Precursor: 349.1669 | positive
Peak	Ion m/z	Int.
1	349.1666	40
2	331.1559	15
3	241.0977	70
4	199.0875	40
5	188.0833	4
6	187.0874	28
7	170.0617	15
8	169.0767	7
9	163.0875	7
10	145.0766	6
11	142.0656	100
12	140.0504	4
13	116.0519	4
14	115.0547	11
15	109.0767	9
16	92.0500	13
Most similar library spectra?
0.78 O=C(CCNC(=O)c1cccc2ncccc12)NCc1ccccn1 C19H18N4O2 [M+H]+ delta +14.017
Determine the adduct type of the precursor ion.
[M+H]+
Formulas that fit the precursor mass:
C15H23F3N4S (+0.2 ppm), C19H25ClN2O2 (-2.4 ppm), C20H20N4O2 (+2.9 ppm), C13H25N4O5P (+9.7 ppm), C18H19F3N4 (+9.9 ppm); 60 CHNOPSFCl formulas within 10 ppm
What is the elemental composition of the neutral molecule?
C20H20N4O2
Can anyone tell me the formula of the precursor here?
C20H21N4O2+
Note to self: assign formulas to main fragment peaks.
331.1559 C20H19N4O+, 241.0977 C14H13N2O2+, 199.0875 C12H11N2O+, 187.0874 C11H11N2O+, 170.0617 C11H8NO+, 142.0656 C10H8N+, 109.0767 C6H9N2+, 92.0500 C6H6N+
Unsaturation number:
13
Connectivity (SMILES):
Cc1cc(C(=O)NCCC(=O)NCc2ccccn2)nc2ccccc12
MS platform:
Bruker timsTOF Pro 2
Energy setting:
stepped 20/40/60 eV
CCS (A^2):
184.8
